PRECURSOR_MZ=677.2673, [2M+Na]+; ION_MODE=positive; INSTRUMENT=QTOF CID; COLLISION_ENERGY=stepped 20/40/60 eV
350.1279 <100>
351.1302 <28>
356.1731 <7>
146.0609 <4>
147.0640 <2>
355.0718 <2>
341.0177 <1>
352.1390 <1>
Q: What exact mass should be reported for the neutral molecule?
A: 327.1383
Q: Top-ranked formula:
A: C18H18FN3O2
Q: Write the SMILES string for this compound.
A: O=C(Cc1cccnc1)NC1CCCN(c2ccccc2F)C1=O
Q: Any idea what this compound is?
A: N-[1-(2-fluorophenyl)-2-oxopiperidin-3-yl]-2-(pyridin-3-yl)acetamide
